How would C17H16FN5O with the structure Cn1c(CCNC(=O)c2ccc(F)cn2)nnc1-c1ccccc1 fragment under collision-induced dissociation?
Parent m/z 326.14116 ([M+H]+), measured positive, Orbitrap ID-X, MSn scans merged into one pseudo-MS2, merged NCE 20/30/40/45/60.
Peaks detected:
strong (>30%): 186.10260 326.14082
medium (5-30%): 68.04943 118.06508
weak (<5%): 104.04946
